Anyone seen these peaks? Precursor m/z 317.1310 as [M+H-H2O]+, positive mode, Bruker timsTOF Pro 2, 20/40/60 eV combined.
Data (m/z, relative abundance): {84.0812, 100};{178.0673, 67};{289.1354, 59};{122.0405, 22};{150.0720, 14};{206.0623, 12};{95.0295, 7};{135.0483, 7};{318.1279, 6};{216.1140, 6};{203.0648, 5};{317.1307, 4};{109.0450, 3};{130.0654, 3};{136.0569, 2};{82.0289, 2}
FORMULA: C17H19FN2O4
SMILES: CC(C(=O)O)N(C(=O)C1CCN(c2ccc(F)cc2)C1=O)C1CC1
